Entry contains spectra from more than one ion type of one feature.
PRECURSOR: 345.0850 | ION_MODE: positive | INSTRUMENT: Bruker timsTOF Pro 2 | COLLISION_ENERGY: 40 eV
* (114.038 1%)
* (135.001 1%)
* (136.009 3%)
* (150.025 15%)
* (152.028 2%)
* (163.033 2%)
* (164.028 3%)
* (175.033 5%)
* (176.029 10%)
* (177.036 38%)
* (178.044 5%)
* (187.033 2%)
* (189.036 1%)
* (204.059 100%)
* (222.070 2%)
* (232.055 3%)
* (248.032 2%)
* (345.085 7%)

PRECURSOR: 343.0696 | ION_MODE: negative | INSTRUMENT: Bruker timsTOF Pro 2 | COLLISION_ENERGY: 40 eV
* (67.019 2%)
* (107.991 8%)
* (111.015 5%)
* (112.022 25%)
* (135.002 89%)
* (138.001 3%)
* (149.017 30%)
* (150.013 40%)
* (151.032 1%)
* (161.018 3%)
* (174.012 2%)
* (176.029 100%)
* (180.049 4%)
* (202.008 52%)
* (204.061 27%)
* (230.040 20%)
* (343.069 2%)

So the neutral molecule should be 344.0777 from 345.0850 as [M+H]+, 344.0769 from 343.0696 as [M-H]-.
Q: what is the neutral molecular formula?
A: C16H16N4OS2
Q: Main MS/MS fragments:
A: from the [M-H]- precursor, 202.008 C9H4N3OS-, 176.029 C8H6N3S-, 150.013 C6H4N3S-, 149.017 C7H5N2S-, 135.002 C6H3N2S-
Q: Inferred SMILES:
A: Cc1cc(NC(=O)C2CCCN2c2ncnc3sccc23)cs1
